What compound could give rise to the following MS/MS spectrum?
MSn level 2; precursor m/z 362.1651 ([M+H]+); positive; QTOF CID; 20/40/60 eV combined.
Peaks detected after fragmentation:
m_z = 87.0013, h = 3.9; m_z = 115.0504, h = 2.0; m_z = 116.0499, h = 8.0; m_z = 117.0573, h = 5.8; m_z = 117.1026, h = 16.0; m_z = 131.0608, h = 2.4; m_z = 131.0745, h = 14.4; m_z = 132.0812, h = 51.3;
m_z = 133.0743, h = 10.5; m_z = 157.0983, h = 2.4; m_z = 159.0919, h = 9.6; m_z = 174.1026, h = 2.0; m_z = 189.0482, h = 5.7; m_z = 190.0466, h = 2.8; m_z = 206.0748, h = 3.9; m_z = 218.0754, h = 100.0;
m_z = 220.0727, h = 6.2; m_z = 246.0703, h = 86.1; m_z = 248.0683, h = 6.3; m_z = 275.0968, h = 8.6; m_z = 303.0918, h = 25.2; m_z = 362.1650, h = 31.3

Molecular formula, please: C17H23N5O2S. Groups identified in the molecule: amide, thioether, benzene ring. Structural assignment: CCc1ccc(-c2nc(SCC(=O)NCC(=O)NC(C)C)n[nH]2)cc1.
